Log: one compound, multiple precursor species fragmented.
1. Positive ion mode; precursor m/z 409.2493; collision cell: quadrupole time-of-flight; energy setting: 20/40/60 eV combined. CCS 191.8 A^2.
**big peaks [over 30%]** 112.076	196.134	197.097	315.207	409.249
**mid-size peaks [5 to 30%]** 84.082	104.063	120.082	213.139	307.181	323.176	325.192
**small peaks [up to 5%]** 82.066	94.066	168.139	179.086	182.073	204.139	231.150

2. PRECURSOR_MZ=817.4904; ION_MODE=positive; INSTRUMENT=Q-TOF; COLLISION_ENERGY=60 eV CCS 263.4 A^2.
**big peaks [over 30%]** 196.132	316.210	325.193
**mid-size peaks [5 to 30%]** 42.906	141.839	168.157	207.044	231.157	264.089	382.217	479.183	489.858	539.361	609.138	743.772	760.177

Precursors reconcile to 408.2420 from 409.2493 as [M+H]+, 408.2416 from 817.4904 as [2M+H]+.
formula	C25H32N2O3
fragments	from the [M+H]+ precursor, 315.207 C19H27N2O2+; 197.097 C14H13O+; 196.134 C11H18NO2+; 112.076 C6H10NO+; 104.063 C8H8+
smiles	O(Cc1ccc(CNC(=O)C2CCN(C(=O)C(C)(C)C)CC2)cc1)c1ccccc1
